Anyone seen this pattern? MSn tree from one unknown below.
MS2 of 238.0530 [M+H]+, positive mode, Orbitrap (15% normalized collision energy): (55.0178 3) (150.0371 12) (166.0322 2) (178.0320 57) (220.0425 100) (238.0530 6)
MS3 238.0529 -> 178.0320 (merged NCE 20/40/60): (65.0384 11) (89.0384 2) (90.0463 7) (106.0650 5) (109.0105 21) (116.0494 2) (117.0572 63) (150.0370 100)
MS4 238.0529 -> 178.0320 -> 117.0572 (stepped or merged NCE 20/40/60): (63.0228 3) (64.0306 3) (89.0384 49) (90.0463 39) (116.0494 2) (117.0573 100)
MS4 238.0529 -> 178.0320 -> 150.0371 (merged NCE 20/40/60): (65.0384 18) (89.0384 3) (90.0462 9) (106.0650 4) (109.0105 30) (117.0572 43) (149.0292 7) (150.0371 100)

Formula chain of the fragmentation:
C11H12NO3S+ -(C2H4O2)-> C9H8NOS+ -(CHOS)-> C8H7N+
C11H12NO3S+ -(C2H4O2)-> C9H8NOS+ -(CO)-> C8H8NS+
{"formula": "C11H11NO3S", "smiles": "S1CC(=O)N(CCC(=O)O)c2ccccc21"}
